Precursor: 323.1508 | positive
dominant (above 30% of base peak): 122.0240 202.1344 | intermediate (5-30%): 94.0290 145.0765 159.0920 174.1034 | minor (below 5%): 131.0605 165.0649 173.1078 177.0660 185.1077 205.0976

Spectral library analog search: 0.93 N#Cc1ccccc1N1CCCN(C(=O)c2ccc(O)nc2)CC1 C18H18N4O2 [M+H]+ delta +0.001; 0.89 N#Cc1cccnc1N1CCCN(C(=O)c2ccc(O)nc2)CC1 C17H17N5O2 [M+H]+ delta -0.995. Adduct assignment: [M+H]+. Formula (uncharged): C18H18N4O2. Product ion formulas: 202.1344 C12H16N3+, 122.0240 C6H4NO2+, 94.0290 C5H4NO+. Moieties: amide, aniline nitrogen, nitrile, benzene ring, pyridine. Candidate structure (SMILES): N#Cc1ccccc1N1CCCN(C(=O)c2cccnc2O)CC1. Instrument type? Bruker timsTOF Pro 2. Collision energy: 40 eV. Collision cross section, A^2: 170.8.
